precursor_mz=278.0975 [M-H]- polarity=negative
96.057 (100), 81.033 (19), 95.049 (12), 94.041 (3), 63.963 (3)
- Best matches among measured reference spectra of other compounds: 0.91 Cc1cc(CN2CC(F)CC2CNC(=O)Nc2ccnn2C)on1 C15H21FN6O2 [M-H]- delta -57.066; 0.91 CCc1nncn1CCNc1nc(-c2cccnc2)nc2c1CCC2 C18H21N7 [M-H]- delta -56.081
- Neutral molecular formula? C13H17N3O2S
- Assigned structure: CC(CS(=O)(=O)Nc1ccnn1C)c1ccccc1
- MS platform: Bruker timsTOF Pro 2
- Collision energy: 40 eV
- CCS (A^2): 164.0
